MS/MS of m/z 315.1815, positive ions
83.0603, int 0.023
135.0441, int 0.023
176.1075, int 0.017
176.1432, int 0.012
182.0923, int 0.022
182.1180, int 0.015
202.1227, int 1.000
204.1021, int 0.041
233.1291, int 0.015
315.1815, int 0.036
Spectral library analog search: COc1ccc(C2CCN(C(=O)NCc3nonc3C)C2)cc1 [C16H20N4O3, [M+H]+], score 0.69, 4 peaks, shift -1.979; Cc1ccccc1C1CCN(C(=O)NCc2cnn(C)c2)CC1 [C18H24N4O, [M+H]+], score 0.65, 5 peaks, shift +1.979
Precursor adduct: [M+H]+
So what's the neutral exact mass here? 314.1743
Elemental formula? C17H22N4O2
Formula, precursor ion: C17H23N4O2+
Top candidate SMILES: Cc1noc(CNC(=O)N2CCCCC2Cc2ccccc2)n1
Instrument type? Orbitrap ID-X
Collision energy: NCE 20
